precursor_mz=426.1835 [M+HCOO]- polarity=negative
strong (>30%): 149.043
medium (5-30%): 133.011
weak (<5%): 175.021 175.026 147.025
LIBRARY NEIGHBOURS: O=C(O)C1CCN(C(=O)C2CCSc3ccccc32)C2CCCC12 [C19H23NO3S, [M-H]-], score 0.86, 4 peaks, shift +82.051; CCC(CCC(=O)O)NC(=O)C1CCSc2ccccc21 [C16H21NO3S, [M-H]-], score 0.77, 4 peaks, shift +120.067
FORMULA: C22H27N3OS
SMILES: O=C(NCCC1CCN(c2ccncc2)CC1)C1CCSc2ccccc21
INSTRUMENT: Bruker timsTOF Pro 2
COLLISION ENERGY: 60 eV
CCS: 208.1
